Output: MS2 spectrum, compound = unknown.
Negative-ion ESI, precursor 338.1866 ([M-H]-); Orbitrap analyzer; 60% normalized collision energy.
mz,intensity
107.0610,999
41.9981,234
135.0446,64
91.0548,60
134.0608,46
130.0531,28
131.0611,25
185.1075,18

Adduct [M-H]- -> M = 338.1866 + 1.0073 = 339.1939 Da
Neutral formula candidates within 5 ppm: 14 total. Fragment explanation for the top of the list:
C10H23F2N9O2 -1.2 ppm, 91%
C13H22FN9O +2.2 ppm, 96%
C20H25N3O2 -2.4 ppm, 100%
The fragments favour C20H25N3O2 (-2.4 ppm; RDBE 10).
Interpretation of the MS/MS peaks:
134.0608 C8H8NO-, loss of C12H16N2O
107.0610 C6H7N2-, loss of C14H17NO2
91.0548 C7H7-, loss of C13H17N3O2
41.9981 CNO-, loss of C19H24N2O; cyanate
Substructure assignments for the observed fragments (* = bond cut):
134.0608 *NC(=O)c1ccc(C)cc1
107.0610 *Nc1ccccc1N
91.0548 *c1ccc(C)cc1
Candidate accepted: Cc1ccc(C(=O)NCCCCCC(=O)Nc2ccccc2N)cc1, C20H25N3O2.
